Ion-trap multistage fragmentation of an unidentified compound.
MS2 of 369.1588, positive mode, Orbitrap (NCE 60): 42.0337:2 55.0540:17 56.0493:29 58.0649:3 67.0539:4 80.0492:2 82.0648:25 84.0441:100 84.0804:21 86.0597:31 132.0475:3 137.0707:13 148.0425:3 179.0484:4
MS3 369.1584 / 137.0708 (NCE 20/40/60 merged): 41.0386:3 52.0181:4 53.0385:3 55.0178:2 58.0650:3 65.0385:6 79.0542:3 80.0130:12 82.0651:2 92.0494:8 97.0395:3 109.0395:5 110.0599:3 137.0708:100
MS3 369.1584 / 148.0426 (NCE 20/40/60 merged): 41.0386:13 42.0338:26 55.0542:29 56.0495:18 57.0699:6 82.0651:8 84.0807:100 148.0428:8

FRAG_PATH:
C16H25N4O4S+, minus C9H16N2O3S gives C7H9N2O+
C16H25N4O4S+, minus C11H15N3O2 gives C5H10NO2S+
adduct: [M+H]+
formula: C16H24N4O4S
smiles: O=S(=O)(N1CCOCC1)N1CCC(COc2ccc(C3CC3)nn2)C1
